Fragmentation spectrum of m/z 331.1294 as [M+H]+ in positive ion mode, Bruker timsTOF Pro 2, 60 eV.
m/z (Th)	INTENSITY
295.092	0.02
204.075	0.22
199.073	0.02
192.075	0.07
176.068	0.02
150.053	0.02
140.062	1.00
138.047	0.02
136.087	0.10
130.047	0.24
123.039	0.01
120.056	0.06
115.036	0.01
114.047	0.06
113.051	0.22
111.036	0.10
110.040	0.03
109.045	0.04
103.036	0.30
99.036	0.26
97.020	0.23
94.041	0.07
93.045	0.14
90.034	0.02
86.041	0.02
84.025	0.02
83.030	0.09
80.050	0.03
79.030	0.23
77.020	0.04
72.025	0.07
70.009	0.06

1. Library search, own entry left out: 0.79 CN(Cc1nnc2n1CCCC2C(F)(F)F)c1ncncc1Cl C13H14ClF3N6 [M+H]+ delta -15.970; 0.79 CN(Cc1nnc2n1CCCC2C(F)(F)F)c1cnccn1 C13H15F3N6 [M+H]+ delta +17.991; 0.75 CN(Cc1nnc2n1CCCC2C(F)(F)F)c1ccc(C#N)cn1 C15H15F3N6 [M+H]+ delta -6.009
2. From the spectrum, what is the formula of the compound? C13H14F4N6
3. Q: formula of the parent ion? C13H15F4N6+
4. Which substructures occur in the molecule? trifluoromethyl, aryl fluoride
5. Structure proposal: CN(Cc1nnc2n1CC(C(F)(F)F)CC2)c1nccnc1F
